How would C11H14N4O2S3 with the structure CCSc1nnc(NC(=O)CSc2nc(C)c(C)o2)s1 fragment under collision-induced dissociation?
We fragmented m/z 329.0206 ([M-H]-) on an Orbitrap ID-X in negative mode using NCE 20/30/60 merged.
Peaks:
Dominant: m/z 128.0174 [C5H6NOS-] 136.0513 210.0332 255.0368 329.0193 [C11H13N4O2S3-]
Intermediate: m/z 57.9752 [CNS-] 66.0095 82.0171
